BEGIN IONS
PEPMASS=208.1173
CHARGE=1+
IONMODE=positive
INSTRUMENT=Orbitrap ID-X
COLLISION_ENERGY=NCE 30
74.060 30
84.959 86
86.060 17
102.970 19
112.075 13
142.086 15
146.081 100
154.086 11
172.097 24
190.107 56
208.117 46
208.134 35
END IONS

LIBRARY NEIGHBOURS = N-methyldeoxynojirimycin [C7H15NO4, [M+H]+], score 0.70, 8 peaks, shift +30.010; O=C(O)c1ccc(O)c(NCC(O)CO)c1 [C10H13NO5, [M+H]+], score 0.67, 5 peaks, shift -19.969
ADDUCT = [M+H]+
FORMULA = C8H17NO5
FRAGMENTS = 190.107 C8H16NO4+, 172.097 C8H14NO3+, 146.081 C6H12NO3+, 86.060 C4H8NO+, 74.060 C3H8NO+
RDBE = 1
